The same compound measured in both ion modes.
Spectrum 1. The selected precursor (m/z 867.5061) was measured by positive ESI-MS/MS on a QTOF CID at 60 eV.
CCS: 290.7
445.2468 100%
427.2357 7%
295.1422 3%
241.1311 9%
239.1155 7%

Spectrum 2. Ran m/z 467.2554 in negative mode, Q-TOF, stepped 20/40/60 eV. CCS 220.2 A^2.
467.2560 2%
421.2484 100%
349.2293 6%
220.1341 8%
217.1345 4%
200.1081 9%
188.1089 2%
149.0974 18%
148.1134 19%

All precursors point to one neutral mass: 422.2584 from 867.5061 as [2M+Na]+; 422.2572 from 467.2554 as [M+HCOO]-.
What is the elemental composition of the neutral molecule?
C26H34N2O3
Interpreted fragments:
from the [2M+Na]+ precursor, 445.2468 C26H34N2NaO3+, 427.2357 C26H32N2NaO2+, 295.1422 C16H20N2NaO2+, 241.1311 C13H18N2NaO+, 239.1155 C13H16N2NaO+
Any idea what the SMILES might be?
Cc1cc(OC(C)C(=O)N2CCC(C(=O)NCc3ccccc3)CC2)ccc1C(C)C
Proposed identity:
N-benzyl-1-{2-[3-methyl-4-(propan-2-yl)phenoxy]propanoyl}piperidine-4-carboxamide
